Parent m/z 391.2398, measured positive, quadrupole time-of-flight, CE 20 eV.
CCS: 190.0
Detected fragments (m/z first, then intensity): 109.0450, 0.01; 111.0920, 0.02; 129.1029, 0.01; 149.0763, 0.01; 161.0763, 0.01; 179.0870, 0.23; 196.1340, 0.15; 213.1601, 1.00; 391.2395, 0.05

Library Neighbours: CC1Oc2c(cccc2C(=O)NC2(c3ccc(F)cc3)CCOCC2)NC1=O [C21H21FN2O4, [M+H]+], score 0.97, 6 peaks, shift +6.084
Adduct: [M+H]+
Formula: C22H31FN2O3
Smiles: CC(C)(C)C(=O)N1CCCC(C(=O)NC2(c3ccc(F)cc3)CCOCC2)C1
